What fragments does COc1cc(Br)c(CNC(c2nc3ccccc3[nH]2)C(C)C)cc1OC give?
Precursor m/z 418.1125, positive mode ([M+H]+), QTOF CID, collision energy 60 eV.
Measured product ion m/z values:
107.0499;18,119.0615;17,135.0450;6,158.0846;7,167.9576;4,168.9656;5,173.1082;15,183.9523;8,184.9604;36,212.9553;11,213.9630;8,228.9867;100
